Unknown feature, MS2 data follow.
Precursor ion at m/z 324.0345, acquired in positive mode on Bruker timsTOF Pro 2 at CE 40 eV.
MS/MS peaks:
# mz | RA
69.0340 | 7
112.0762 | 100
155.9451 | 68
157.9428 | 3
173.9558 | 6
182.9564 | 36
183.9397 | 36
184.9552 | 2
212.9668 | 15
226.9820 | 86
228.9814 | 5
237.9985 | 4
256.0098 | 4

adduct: [M+H]+
precursor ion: C13H15BrN3O2+
formula: C13H14BrN3O2
rdbe: 8
smiles: O=C(c1ncccc1Br)N1CCN(C(=O)C2CC2)C1
